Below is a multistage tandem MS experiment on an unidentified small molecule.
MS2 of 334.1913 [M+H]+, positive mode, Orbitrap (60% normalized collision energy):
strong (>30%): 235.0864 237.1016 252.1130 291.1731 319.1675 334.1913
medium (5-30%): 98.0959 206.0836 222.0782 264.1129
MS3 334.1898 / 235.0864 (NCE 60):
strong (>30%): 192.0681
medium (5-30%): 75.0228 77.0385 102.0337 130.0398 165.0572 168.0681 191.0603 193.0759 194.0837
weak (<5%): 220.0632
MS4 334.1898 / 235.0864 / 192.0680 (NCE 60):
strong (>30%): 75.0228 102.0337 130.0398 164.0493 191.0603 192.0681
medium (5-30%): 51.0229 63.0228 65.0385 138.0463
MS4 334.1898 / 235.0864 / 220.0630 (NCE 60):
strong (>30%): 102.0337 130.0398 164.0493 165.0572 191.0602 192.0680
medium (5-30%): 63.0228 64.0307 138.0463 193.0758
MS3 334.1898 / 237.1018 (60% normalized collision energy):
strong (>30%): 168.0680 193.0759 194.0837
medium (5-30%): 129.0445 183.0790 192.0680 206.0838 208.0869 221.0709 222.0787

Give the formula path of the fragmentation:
C21H24N3O+, minus C6H13N gives C15H11N2O+, minus C2H3O gives C13H8N2+
C21H24N3O+, minus C6H13N gives C15H11N2O+, minus CH3 gives C14H8N2O+
C21H24N3O+, minus C6H11N gives C15H13N2O+
Based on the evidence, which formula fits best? C21H23N3O
Proposed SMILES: COc1ccc(-c2nc(N3CCCC(C)C3)c3ccccc3n2)cc1
